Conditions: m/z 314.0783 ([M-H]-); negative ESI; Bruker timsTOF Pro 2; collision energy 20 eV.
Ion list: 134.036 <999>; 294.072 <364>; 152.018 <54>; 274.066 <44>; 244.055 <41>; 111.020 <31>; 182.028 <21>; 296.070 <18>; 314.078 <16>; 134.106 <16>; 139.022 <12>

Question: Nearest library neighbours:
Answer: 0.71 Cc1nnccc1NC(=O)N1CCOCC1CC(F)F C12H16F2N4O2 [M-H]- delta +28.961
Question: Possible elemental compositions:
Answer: C13H15F2N3O2S (+0.9 ppm), C21H11F2N (-1.2 ppm), C15H16ClF2NO2 (+5.8 ppm), C13H10FN7O2 (-7.7 ppm), C11H9N9O3 (+8.7 ppm); 55 CHNOPSFCl formulas within 10 ppm
Question: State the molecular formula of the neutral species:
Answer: C13H15F2N3O2S
Question: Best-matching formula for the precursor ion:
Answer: C13H14F2N3O2S-
Question: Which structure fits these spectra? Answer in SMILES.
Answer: O=C(NC(CCO)c1cccs1)c1ccnn1CC(F)F
